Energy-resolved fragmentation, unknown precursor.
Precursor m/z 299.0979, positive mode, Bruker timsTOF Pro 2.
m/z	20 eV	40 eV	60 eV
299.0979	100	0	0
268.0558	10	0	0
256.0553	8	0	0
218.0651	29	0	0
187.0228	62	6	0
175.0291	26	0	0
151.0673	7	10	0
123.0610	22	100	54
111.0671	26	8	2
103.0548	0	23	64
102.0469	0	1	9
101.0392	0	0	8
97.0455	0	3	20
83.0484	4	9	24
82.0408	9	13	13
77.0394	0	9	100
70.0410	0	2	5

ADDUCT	[M+H]+
FRAGMENTS	218.0651 C9H13FNO2S+; 187.0228 C8H8FO2S+; 123.0610 C8H8F+; 111.0671 C4H7N4+
FORMULA	C12H15FN4O2S
SMILES	Cc1cc(S(=O)(=O)N(C)Cc2nnc[nH]2)cc(C)c1F
